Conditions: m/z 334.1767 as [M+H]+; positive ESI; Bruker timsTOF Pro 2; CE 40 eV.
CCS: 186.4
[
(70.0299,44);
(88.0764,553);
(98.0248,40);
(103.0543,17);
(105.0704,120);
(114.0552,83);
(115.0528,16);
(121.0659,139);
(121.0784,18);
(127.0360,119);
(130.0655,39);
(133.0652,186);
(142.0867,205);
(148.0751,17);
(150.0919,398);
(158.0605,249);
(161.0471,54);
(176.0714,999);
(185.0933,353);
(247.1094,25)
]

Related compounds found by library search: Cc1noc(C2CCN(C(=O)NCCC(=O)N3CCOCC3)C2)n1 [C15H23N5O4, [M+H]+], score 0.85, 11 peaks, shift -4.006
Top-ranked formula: C17H23N3O4
Q: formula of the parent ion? C17H24N3O4+
Which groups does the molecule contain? amide; phenol; urea; benzene ring; morpholine
Suggested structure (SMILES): O=C(CCNC(=O)N1CCc2ccc(O)cc2C1)N1CCOCC1
